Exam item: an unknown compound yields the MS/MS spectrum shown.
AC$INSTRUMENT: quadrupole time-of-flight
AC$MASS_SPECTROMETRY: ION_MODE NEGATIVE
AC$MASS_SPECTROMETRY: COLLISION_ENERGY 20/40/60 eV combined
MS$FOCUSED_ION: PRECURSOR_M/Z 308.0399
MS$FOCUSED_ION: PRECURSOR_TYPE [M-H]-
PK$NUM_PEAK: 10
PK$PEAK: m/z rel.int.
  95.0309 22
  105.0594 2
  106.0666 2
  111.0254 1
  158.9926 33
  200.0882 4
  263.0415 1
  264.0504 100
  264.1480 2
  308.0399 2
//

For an [M-H]- ion, the uncharged species has mass 308.0399 + 1.0073 = 309.0472 Da.
Mass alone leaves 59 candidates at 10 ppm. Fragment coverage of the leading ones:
C14H12FNO4S +0.2 ppm, 99%
C11H13F2NO5S -3.5 ppm, 99%
C11H10F3NO6 +3.7 ppm, 97%
C14H12FNO4S or C11H13F2NO5S? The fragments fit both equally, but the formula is C14H12FNO4S (+0.2 ppm, RDBE 9).
Here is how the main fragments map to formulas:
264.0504 C13H11FNO2S-, loss of carbon dioxide (CO2)
158.9926 C6H4FO2S-, loss of C8H7NO2
95.0309 C6H4F-, loss of C8H7NO4S
These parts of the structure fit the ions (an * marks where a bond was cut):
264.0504 *Cc1cccc(NS(=O)(=O)c2ccc(F)cc2)c1
158.9926 *S(=O)(=O)c1ccc(F)cc1
95.0309 *c1ccc(F)cc1
Structure: O=C(O)Cc1cccc(NS(=O)(=O)c2ccc(F)cc2)c1 (C14H12FNO4S).
